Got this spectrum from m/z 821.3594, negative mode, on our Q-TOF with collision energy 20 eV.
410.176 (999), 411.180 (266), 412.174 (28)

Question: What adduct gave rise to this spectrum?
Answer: [2M-H]-
Question: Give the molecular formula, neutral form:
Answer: C19H29N3O5S
Question: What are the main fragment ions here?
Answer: 410.176 C19H28N3O5S-
Question: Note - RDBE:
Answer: 7
